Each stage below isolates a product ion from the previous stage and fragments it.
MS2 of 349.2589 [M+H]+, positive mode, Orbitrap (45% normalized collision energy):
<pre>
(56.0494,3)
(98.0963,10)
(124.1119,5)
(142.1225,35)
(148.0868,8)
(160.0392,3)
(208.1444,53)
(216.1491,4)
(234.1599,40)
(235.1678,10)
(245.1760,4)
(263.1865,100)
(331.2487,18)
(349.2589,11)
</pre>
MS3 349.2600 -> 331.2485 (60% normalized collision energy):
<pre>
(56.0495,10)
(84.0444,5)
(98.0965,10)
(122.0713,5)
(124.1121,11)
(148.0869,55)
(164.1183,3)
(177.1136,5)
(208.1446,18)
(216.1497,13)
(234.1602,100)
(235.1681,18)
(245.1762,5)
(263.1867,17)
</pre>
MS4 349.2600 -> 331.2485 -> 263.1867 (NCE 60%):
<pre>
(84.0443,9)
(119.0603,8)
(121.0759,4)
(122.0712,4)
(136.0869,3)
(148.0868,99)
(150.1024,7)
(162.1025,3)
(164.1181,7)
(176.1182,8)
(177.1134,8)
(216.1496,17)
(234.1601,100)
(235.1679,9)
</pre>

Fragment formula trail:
C19H33N4O2+ -(H2O)-> C19H31N4O+ -(C5H8)-> C14H23N4O+
- Which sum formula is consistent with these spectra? C19H32N4O2
- Give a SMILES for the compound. Cc1cc(N2CCC(C)(O)CC2)nc(C(C)N2CCC(C)(O)CC2)n1
